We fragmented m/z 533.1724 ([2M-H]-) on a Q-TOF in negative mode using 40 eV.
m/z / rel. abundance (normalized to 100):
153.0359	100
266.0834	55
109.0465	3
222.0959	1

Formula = C13H14FNO4
Precursor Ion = C26H27F2N2O8-
Smiles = C1(C(=O)O)COCCN1C(=O)c1ccc(F)c(C)c1
